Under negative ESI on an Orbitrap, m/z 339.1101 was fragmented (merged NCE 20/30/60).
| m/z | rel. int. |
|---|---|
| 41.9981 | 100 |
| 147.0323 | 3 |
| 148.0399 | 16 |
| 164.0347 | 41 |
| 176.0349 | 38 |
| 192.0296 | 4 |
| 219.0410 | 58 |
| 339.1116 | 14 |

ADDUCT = [M-H]-
CANDIDATE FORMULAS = C17H16N4O4 (+0.7 ppm), C15H18F2N4OS (+1.3 ppm), C14H20ClF3N2O2 (+2.5 ppm), C16H21ClN2O4 (-4.7 ppm), C9H21Cl2F3N6 (+5.0 ppm); 35 CHNOPSFCl formulas within 5 ppm
FORMULA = C17H16N4O4
FRAGMENTS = 176.0349 C9H6NO3-, 164.0347 C8H6NO3-, 41.9981 CNO-
DIAGNOSTIC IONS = 41.9981 = cyanate
GROUPS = amide; benzene ring
SMILES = CCn1cccc1-c1noc(CNC(=O)c2ccc3c(c2)OCO3)n1
